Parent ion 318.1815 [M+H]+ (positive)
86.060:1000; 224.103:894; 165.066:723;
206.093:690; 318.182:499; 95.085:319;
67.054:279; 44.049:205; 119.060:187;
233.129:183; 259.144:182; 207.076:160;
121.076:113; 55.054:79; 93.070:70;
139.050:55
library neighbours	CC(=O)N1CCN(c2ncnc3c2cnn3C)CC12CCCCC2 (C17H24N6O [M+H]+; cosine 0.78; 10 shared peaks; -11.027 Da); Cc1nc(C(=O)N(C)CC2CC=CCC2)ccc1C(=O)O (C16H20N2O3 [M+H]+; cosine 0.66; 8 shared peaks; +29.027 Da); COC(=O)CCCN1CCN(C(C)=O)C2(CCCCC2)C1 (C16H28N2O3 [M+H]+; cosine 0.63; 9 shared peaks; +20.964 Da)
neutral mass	317.1739
formula	C17H23N3O3
rdbe	8
groups	carboxylic acid; amide; pyridine; piperazine
smiles	CC(=O)N1CCN(c2cccc(C(=O)O)n2)CC12CCCCC2
instrument	Orbitrap ID-X
collision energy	stepped or merged NCE 20/30/60
